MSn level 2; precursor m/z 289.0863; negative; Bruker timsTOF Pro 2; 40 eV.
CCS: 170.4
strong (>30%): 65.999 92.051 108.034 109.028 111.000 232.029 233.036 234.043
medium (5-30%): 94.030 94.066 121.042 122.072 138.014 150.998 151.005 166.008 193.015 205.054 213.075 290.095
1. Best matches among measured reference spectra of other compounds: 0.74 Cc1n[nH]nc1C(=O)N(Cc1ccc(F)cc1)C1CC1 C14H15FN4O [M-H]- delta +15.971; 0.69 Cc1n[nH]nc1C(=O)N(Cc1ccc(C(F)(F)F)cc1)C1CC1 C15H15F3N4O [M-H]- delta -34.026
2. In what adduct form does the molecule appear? [M-H]-
3. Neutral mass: 290.0934
4. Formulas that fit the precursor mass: C14H15ClN4O (+0.5 ppm), C9H15ClF4N4 (+5.0 ppm), C13H19ClO5 (+5.1 ppm), C15H18N2S2 (+8.4 ppm); 48 CHNOPSFCl formulas within 10 ppm
5. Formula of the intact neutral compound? C14H15ClN4O
6. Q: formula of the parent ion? C14H14ClN4O-
7. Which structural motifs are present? amide; benzene ring; aryl chloride
8. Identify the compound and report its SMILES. Cc1n[nH]nc1C(=O)N(Cc1ccc(Cl)cc1)C1CC1
